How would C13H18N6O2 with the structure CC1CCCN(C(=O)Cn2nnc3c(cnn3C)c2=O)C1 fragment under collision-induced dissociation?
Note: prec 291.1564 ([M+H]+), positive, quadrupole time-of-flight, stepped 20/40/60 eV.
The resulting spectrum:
# intense (over 30%)
100.1126, 109.0400, 164.0566, 192.0522
# moderate (5 to 30%)
81.0215, 82.0293, 98.0972, 108.0562, 112.1126, 126.0922, 136.0512, 291.1574
# faint (up to 5%)
80.0137, 81.0451, 83.0862, 84.0815, 138.0664
Ion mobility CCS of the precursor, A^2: 165.8
